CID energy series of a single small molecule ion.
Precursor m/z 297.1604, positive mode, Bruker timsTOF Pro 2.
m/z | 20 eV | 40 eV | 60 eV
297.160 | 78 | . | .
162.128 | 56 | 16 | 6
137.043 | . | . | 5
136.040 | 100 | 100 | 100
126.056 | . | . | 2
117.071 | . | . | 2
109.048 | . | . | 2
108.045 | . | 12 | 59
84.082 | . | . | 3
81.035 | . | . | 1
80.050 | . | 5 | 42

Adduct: [M+H]+
Formula: C18H20N2O2
Smiles: Cc1ccc(C(=O)N2CCC(c3ccccc3)CC2)c(=O)[nH]1
